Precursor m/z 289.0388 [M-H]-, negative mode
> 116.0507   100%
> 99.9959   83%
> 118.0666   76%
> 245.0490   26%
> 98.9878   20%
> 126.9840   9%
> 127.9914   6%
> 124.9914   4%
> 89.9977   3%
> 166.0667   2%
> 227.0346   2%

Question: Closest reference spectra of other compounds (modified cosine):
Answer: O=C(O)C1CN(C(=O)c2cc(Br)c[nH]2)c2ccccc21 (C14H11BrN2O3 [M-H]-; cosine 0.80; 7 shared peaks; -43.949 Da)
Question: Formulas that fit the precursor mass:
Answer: C11H14O7S (+0.2 ppm), C14H11ClN2O3 (+0.9 ppm), C7H8ClFN8O2 (+6.2 ppm), C6H16FN4O2PS2 (+8.4 ppm), C10H17Cl2FO4 (-9.4 ppm); 61 CHNOPSFCl formulas within 10 ppm
Question: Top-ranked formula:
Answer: C14H11ClN2O3
Question: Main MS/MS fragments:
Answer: 245.0490 C13H10ClN2O-, 127.9914 C5H3ClNO-, 126.9840 C5H2ClNO-, 124.9914 C5H2ClN2-, 118.0666 C8H8N-, 116.0507 C8H6N-, 99.9959 C4H3ClN-, 98.9878 C4H2ClN-
Question: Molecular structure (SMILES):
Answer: C1(C(=O)O)CN(C(=O)c2cc(Cl)c[nH]2)c2ccccc21
Question: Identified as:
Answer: 1-(4-chloro-1H-pyrrole-2-carbonyl)-2,3-dihydro-1H-indole-3-carboxylic acid
Question: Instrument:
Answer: Bruker timsTOF Pro 2
Question: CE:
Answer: 40 eV
Question: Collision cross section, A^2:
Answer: 161.6
